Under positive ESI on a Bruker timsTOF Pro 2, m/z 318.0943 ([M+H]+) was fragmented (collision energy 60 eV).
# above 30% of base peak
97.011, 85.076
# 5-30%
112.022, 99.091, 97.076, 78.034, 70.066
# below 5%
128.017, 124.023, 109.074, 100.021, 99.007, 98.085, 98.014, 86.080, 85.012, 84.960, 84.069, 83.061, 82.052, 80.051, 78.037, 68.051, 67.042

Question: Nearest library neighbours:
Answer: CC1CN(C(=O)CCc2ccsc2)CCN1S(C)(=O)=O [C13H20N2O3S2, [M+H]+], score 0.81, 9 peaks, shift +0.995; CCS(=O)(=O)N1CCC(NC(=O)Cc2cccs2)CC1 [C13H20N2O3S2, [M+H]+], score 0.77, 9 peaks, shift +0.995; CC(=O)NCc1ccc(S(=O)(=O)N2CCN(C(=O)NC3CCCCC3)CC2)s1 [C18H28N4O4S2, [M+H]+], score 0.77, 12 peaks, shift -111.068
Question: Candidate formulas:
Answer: C12H19N3O3S2 (+0.8 ppm), C17H13F2NO3 (+2.1 ppm), C9H20FN3O4S2 (-2.8 ppm), C9H12FN7O5 (-4.3 ppm); 58 CHNOPSFCl formulas within 10 ppm
Question: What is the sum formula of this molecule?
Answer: C12H19N3O3S2
Question: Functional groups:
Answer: amide, secondary amine, sulfonamide, piperazine, thiophene
Question: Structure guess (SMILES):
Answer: CC(=O)NCc1ccc(S(=O)(=O)N2CCNC(C)C2)s1
